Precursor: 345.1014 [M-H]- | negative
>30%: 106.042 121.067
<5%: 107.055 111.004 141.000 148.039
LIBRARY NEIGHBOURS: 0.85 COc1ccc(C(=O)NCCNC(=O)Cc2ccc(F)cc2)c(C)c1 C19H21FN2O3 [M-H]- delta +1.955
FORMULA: C18H19ClN2O3
SMILES: c1cc(Cl)cc(C(C)(NC(=O)Cc2cccc(OC)c2)C(N)=O)c1
INSTRUMENT: Bruker timsTOF Pro 2
COLLISION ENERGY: 40 eV
CCS: 189.3
